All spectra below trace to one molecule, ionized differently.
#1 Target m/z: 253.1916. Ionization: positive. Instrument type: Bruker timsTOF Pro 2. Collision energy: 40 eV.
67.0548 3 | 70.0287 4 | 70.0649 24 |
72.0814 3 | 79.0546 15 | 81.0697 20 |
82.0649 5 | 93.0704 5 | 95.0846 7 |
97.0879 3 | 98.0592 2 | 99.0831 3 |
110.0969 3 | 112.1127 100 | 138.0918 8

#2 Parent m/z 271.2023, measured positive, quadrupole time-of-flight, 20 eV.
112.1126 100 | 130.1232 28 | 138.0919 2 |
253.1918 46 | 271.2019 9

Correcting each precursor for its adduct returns 270.1949 from 253.1916 as [M+H-H2O]+, 270.1950 from 271.2023 as [M+H]+.
- Empirical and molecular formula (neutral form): C14H26N2O3
- Fragment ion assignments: from the [M+H-H2O]+ precursor, 138.0918 C8H12NO+; 112.1127 C7H14N+; 81.0697 C6H9+; 79.0546 C6H7+; 70.0649 C4H8N+
- Proposed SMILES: C1COCCCC1NC(=O)N(CC(C)(C)O)C1CC1
